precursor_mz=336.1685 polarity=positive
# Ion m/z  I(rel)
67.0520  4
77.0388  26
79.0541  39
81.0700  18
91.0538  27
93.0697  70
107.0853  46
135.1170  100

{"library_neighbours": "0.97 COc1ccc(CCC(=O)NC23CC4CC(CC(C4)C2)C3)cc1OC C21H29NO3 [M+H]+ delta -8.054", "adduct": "[M+Na]+", "neutral_mass": "313.1790", "candidate_formulas": "C10H25ClFN7O (-0.1 ppm), C18H23N3O2 (+0.8 ppm), C15H24FN3O3 (-2.8 ppm), C12H25F2N3O4 (-6.5 ppm), C15H27N3O2S (-10.0 ppm); 26 CHNOPSFCl formulas within 10 ppm", "formula": "C18H23N3O2", "precursor_ion": "C18H23N3NaO2+", "smiles": "C(#N)CCN(C(=O)c1ncoc1C)C12CC3CC(CC(C3)C1)C2", "instrument": "Bruker timsTOF Pro 2", "collision_energy": "60 eV", "ccs": "177.6"}
